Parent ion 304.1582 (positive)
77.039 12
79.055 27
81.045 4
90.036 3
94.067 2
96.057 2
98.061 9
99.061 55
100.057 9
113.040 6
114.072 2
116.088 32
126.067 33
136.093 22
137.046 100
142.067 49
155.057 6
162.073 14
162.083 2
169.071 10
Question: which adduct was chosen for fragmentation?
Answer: [M+H]+
Question: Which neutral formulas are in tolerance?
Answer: C12H19F2N5O2 (+0.8 ppm), C7H20ClF2N9 (+3.6 ppm), C14H26ClN3S (-8.8 ppm); 20 CHNOPSFCl formulas within 10 ppm
Question: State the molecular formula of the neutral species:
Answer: C12H19F2N5O2
Question: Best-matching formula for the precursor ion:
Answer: C12H20F2N5O2+
Question: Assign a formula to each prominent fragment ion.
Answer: 162.073 C7H10F2NO+, 142.067 C7H9FNO+, 137.046 C5H5N4O+, 136.093 C6H12F2N+, 126.067 C5H8N3O+, 116.088 C6H11FN+, 99.061 C6H8F+, 79.055 C6H7+
Question: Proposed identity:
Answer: 4,4-difluoro-N-{[5-(methoxymethyl)-4H-1,2,4-triazol-3-yl]methyl}-2-methylpiperidine-1-carboxamide
Question: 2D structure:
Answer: COCc1nnc(CNC(=O)N2CCC(F)(F)CC2C)[nH]1
Question: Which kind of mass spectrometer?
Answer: Bruker timsTOF Pro 2
Question: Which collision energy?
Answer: 40 eV
Question: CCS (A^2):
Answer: 170.9
